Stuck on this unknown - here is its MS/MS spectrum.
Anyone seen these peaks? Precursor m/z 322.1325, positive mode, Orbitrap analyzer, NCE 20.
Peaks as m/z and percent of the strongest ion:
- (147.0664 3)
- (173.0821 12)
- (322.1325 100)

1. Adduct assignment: [M+H]+
2. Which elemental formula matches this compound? C14H19N5O2S
3. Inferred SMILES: CN(CC1CN(c2ccc3nccn3n2)C1)S(=O)(=O)C1CC1
